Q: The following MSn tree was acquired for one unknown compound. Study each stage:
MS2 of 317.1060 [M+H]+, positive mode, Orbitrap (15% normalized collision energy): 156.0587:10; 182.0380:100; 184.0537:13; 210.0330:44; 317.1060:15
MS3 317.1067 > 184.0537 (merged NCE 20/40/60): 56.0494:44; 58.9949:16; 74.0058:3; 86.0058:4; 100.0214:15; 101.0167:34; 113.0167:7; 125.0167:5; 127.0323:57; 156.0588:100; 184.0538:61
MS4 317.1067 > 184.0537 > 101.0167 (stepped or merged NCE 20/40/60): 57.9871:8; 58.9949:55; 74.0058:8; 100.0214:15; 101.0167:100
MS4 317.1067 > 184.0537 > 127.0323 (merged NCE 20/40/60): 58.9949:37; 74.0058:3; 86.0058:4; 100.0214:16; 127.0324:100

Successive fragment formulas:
C15H17N4O2S+ -(C8H7NO)-> C7H10N3OS+ -(C4H5NO)-> C3H5N2S+
C15H17N4O2S+ -(C8H7NO)-> C7H10N3OS+ -(C2H3NO)-> C5H7N2S+
{"formula": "C15H16N4O2S", "smiles": "Cc1ccccc1NC(=O)N1CCN(c2nccs2)C(=O)C1", "name": "N-(2-methylphenyl)-3-oxo-4-(1,3-thiazol-2-yl)piperazine-1-carboxamide"}
